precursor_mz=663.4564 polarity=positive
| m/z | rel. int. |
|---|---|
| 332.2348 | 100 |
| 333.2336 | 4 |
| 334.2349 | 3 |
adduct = [2M+H]+
formula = C19H29N3O2
instrument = Bruker timsTOF Pro 2
collision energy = 20 eV
ccs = 275.6
